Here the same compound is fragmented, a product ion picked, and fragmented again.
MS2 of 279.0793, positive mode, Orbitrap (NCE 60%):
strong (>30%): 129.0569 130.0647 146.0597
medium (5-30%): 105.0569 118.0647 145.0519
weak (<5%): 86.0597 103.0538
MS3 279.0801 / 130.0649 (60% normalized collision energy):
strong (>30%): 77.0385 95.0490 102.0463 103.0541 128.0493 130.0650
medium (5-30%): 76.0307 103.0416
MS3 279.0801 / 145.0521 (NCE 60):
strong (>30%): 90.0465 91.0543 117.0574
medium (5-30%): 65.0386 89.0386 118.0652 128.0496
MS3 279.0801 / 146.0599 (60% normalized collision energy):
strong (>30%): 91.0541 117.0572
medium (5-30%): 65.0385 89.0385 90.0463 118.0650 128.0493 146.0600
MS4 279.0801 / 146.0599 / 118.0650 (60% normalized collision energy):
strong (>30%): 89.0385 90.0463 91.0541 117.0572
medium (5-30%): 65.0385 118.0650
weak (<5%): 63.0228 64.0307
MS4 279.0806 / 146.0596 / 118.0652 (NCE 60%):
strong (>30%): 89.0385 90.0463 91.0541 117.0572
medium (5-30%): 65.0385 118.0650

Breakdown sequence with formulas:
C13H15N2O3S+, minus C4H7NO3S gives C9H8N+
adduct	[M+H]+
formula	C13H14N2O3S
smiles	O=S(=O)(c1cccc2cnccc12)N1CCOCC1
